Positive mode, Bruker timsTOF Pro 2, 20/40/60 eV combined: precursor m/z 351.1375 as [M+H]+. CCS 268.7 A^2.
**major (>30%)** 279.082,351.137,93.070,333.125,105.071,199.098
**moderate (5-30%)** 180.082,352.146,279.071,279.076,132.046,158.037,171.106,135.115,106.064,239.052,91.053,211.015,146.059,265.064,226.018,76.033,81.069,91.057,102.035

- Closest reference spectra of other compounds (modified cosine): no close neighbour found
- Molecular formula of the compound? C17H22N2O4S
- Give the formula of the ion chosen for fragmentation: C17H23N2O4S+
- Neutral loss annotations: H2O (water) to 333.125
- SMILES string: NS(=O)(=O)c1ccc(N2CCCC3(CC=CCC3)C2)c(C(=O)O)c1
